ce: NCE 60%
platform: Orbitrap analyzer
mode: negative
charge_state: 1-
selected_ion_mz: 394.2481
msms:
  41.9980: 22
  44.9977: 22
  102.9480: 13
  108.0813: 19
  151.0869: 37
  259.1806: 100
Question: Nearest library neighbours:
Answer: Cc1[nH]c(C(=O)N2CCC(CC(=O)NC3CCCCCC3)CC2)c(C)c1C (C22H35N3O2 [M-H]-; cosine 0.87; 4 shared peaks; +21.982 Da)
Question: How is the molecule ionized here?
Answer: [M-H]-
Question: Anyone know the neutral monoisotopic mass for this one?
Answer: 395.2573
Question: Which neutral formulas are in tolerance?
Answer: C17H38N3O5P (+1.2 ppm), C19H33F4N3O (-1.5 ppm), C20H29N9 (+2.0 ppm), C12H30F5N9 (+2.4 ppm), C24H33N3O2 (-4.8 ppm); 15 CHNOPSFCl formulas within 5 ppm
Question: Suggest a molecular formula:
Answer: C24H33N3O2
Question: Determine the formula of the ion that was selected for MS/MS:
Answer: C24H32N3O2-
Question: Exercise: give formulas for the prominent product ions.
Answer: 259.1806 C16H23N2O-; 151.0869 C8H11N2O-; 108.0813 C7H10N-; 41.9980 CNO-
Question: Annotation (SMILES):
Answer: CCc1ccc(CNC(=O)CC2CCN(C(=O)c3[nH]c(C)c(C)c3C)CC2)cc1
